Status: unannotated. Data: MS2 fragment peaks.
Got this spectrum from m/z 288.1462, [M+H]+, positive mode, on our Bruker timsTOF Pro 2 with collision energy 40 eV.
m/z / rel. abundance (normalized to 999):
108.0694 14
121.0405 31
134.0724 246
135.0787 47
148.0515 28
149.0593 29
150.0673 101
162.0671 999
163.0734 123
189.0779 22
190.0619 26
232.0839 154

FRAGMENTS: 232.0839 C10H10N5O2+; 162.0671 C8H8N3O+; 134.0724 C7H8N3+
FORMULA: C14H17N5O2
SMILES: CC(C)Cc1noc(Cn2c(=O)n(C)c3ccncc32)n1
